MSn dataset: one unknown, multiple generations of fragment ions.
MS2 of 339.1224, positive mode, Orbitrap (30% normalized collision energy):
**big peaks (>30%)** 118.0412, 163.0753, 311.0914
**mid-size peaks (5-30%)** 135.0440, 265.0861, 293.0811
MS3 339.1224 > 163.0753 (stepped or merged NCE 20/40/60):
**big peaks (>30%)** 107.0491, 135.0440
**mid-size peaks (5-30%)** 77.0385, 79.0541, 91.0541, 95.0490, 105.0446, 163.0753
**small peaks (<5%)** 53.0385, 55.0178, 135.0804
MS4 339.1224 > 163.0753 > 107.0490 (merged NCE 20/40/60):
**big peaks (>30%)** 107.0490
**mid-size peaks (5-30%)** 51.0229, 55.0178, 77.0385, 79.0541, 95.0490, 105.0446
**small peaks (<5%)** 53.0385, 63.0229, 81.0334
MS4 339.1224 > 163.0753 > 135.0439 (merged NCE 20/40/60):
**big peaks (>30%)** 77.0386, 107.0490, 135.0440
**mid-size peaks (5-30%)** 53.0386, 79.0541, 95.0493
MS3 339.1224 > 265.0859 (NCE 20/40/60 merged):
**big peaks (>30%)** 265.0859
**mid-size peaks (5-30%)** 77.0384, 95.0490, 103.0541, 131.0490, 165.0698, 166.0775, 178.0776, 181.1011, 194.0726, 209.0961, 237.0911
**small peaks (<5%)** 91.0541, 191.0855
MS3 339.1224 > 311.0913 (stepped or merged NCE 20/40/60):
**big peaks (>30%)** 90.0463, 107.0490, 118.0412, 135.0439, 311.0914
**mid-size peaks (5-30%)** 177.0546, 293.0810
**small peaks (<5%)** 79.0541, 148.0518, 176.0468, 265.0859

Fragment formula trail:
C20H19O5+ -(C10H8O3)-> C10H11O2+ -(C3H4O)-> C7H7O+
C20H19O5+ -(C10H8O3)-> C10H11O2+ -(C2H4)-> C8H7O2+
C20H19O5+ -(C3H6O2)-> C17H13O3+
C20H19O5+ -(C2H4)-> C18H15O5+
{"adduct": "[M+H]+", "formula": "C20H18O5", "smiles": "c12ccc(OCc3ccc(C(=O)OCC)cc3)cc1oc(=O)cc2C", "name": "ethyl 4-{[(4-methyl-2-oxo-2H-chromen-7-yl)oxy]methyl}benzoate"}
